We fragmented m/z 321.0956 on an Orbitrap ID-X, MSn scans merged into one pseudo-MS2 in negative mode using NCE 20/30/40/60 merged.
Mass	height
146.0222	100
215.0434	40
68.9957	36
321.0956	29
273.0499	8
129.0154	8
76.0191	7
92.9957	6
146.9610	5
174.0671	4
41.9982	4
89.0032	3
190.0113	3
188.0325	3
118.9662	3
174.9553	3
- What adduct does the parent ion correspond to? [M-H]-
- Elemental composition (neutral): C15H13F3N4O
- What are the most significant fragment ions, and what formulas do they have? 215.0434 C9H6F3N2O-, 146.0222 C6H3F3N-, 68.9957 CF3-
- Can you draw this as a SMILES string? FC(F)(F)c1ccc(C(=O)NC2CN(c3ccccn3)C2)cn1
